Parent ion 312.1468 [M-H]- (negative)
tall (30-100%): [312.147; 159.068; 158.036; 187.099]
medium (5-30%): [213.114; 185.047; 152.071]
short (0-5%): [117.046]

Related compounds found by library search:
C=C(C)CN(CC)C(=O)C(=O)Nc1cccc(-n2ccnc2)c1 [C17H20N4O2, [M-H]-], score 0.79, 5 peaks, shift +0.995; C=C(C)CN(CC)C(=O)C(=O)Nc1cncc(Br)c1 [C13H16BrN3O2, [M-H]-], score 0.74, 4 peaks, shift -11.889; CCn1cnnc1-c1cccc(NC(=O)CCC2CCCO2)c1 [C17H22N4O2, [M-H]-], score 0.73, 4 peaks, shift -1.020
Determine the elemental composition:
C16H19N5O2
Which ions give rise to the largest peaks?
185.047 C9H5N4O-; 159.068 C8H7N4-; 152.071 C8H10NO2-
Report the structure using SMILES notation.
C=C(C)CN(CC)C(=O)C(=O)Nc1ccc(-n2cncn2)cc1
Which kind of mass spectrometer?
Bruker timsTOF Pro 2
Collision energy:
20 eV
Collision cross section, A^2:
181.1
